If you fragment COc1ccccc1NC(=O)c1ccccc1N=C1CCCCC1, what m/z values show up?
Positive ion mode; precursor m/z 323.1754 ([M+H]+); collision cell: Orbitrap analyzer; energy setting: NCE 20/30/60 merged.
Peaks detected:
323.176 135
218.118 76
200.107 1000
182.097 51
172.112 63
158.060 58
146.060 71
144.081 38
132.044 39
130.065 133
104.049 36
67.054 41
